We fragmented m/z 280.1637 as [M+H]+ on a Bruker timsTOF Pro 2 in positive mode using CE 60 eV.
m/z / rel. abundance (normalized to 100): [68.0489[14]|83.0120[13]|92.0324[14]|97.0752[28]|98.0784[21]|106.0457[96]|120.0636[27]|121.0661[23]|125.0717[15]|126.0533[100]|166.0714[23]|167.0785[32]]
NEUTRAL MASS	279.1558
FRAGMENTS	167.0785 C6H10F3N2+; 126.0533 C4H7F3N+; 120.0636 C5H8F2N+; 106.0457 C4H6F2N+; 97.0752 C5H9N2+
FORMULA	C12H20F3N3O
GROUPS	tertiary amine; urea; piperazine; trifluoromethyl
SMILES	CC1CC1NC(=O)N1CCN(CC(F)(F)F)C(C)C1
